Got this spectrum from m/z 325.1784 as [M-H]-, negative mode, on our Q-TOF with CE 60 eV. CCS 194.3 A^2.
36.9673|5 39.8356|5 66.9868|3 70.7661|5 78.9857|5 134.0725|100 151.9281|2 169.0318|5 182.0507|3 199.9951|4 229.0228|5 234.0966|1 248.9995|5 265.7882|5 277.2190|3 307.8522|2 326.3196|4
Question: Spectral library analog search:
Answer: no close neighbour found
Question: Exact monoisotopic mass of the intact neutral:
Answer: 326.1855
Question: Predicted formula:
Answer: C17H22N6O
Question: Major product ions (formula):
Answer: 134.0725 C7H8N3-
Question: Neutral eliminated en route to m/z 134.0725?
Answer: C10H13N3O
Question: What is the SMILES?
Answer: Cn1cc(C(=O)N2CC(c3nc(C4CC4)n[nH]3)C(C3CC3)C2)cn1
